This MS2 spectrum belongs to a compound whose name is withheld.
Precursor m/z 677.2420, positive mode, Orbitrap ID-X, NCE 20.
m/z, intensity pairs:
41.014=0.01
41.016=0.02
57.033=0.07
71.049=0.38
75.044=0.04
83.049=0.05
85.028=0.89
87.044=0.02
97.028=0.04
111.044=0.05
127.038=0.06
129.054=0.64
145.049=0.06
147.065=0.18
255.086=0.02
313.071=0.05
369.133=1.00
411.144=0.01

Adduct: [M+H]+
Neutral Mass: 676.2367
Fragments: 369.133 C21H21O6+; 147.065 C6H11O4+; 145.049 C6H9O4+; 129.054 C6H9O3+; 127.038 C6H7O3+; 85.028 C4H5O2+; 71.049 C4H7O+; 57.033 C3H5O+
Formula: C33H40O15
Groups: phenol; alcohol; methoxy; glycoside; benzene ring; prenyl
Smiles: COc1ccc(-c2oc3c(CC=C(C)C)c(O)cc(O)c3c(=O)c2OC2OC(C)C(O)C(O)C2OC2OC(CO)C(O)C(O)C2O)cc1
Name: Sagittatoside A
